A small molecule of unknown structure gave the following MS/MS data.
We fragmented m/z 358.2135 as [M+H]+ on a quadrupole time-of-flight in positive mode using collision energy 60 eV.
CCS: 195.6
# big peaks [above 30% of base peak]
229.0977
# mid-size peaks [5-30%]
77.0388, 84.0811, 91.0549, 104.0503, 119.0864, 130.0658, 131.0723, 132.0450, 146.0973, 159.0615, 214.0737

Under [M+H]+, neutral M equals 358.2135 - 1.0073 = 357.2062 Da.
Even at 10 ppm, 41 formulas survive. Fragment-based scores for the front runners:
C13H27N9OS +0.8 ppm, 89%
C20H27N3O3 +2.7 ppm, 90%
C18H26F3N3O +9.6 ppm, 90%
Rather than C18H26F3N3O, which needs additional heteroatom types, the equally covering C20H27N3O3 is selected (+2.7 ppm, RDBE 9).
Explained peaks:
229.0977 C13H13N2O2+, loss of C7H15NO
214.0737 C12H10N2O2+, loss of C8H18NO
119.0864 C9H11+, loss of C11H17N3O3
91.0549 C7H7+, loss of C13H21N3O3; benzyl/tropylium
84.0811 C5H10N+, loss of C15H18N2O3; tetrahydropyridinium (piperidine type)
77.0388 C6H5+, loss of C14H23N3O3; phenyl
These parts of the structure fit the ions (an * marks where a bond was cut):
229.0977 *C(=O)c1nn(-c2cccc(C(C)C)c2)cc1O
119.0864 *c1cccc(C(C)C)c1
84.0811 *C1CCN(*)CC1
77.0388 *c1cccc(*)c1
Record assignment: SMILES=n1c(C(=O)N2CCC(OCC)CC2)c(O)cn1-c1cccc(C(C)C)c1; formula=C20H27N3O3
